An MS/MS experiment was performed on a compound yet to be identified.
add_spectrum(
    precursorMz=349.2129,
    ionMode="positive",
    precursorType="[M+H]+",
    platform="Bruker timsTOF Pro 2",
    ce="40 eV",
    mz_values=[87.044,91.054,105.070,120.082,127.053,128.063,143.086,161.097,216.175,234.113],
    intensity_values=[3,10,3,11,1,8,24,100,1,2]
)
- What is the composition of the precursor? C19H29N2O4+
- MS2 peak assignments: 161.097 C11H13O+, 143.086 C11H11+, 128.063 C10H8+, 120.082 C8H10N+, 87.044 C4H7O2+
- Determine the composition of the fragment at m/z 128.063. C10H8+
- Lost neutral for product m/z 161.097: C8H16N2O3
- Determine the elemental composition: C19H28N2O4
- Sum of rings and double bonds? 7
- Substructures: carboxylic acid, amide, tertiary amine, benzene ring, morpholine
- Can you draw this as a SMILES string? CN(CC(=O)O)CC1CN(C(=O)c2ccccc2C(C)(C)C)CCO1
